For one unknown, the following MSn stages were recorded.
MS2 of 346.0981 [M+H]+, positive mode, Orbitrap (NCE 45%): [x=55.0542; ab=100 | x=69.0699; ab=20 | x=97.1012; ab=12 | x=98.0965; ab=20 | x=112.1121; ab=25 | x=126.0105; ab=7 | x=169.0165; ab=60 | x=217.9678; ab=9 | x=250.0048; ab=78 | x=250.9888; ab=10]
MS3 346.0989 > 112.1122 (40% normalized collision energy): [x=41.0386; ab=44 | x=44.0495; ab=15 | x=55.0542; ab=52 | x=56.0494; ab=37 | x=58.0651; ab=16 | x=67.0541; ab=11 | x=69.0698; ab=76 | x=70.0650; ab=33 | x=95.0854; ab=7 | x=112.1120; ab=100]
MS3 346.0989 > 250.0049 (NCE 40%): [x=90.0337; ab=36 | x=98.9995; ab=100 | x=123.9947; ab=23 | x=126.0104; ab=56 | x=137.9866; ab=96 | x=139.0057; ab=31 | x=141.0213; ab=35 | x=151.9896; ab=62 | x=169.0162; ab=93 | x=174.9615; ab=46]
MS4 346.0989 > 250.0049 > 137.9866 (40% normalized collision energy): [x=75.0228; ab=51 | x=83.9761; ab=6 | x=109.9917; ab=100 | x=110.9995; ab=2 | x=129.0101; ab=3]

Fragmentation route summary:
C14H21ClN3O3S+ -(C7H7ClN2O3S)-> C7H14N+
C14H21ClN3O3S+ -(C7H12)-> C7H9ClN3O3S+ -(H6N3O2S)-> C7H3ClO+
Formula	C14H20ClN3O3S
Smiles	CC1CCCC(C)N1NC(=O)c1ccc(Cl)c(S(N)(=O)=O)c1
Name	clopamide
